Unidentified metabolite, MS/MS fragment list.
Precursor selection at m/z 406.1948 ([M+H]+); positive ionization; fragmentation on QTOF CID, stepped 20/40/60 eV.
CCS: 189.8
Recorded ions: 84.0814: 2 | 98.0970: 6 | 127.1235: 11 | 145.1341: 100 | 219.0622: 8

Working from [M+H]+: M = 406.1948 - 1.0073 = 405.1875 Da.
formula_candidates=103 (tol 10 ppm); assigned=C21H25F2N3O3; error=+2.8 ppm; rdbe=10
Assign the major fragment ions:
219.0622 C13H9F2O+, loss of C8H17N3O2
145.1341 C7H17N2O+, loss of C14H9F2NO2
127.1235 C7H15N2+, loss of C14H11F2NO3
98.0970 C6H12N+, loss of C15H14F2N2O3
Fragments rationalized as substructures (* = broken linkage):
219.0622 *Cc1ccc(Oc2ccccc2F)c(F)c1
145.1341 *N1CCN(CC(C)O)CC1
127.1235 *C(C)CN1CCN(*)CC1
Taken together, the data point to CC(O)CN1CCN(C(=O)NCc2ccc(Oc3ccccc3F)c(F)c2)CC1 (C21H25F2N3O3).
Stereochemistry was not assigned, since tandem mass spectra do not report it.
